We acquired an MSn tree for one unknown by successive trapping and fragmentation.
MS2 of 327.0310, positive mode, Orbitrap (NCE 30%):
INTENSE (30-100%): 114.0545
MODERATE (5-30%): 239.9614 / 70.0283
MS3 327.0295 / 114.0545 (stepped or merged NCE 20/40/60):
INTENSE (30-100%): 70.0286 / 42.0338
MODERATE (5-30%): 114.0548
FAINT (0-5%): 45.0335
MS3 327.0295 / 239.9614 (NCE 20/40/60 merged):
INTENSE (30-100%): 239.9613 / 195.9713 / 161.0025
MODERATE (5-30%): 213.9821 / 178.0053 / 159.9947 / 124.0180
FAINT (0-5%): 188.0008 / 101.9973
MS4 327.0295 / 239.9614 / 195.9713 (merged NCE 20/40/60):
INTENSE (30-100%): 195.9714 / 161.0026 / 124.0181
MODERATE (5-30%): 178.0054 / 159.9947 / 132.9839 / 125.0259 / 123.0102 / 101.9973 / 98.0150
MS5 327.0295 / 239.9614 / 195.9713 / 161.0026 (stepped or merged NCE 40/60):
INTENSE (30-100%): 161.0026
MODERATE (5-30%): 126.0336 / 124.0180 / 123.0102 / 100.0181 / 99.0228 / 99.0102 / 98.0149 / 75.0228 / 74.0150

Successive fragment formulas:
C14H13Cl2N2O3+, minus C9H5Cl2NO gives C5H8NO2+
C14H13Cl2N2O3+, minus C4H9NO gives C10H4Cl2NO2+, minus CO2 gives C9H4Cl2N+, minus Cl gives C9H4ClN+
Question: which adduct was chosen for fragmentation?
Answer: [M+H]+
Question: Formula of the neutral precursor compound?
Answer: C14H12Cl2N2O3
Question: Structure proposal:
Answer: O=C(Oc1c(Cl)cc(Cl)c2cccnc12)N1CCOCC1
